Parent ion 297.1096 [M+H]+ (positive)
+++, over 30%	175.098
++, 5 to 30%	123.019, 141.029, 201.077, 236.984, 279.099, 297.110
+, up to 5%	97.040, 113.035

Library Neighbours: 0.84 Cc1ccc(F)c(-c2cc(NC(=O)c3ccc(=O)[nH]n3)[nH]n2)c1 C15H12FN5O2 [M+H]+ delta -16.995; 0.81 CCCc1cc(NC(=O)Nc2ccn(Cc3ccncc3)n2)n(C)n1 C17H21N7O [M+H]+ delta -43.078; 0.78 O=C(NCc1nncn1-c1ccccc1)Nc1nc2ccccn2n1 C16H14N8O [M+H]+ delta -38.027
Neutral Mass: 296.1022
Formula: C14H12N6O2
Fragments: 279.099 C14H11N6O+; 201.077 C10H9N4O+; 175.098 C9H11N4+; 123.019 C5H3N2O2+
Neutral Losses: H2O (water) to 279.099
Smiles: Cc1nc(-c2cccc(NC(=O)c3ccc(=O)[nH]n3)c2)n[nH]1
Instrument: Orbitrap ID-X
Collision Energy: NCE 30
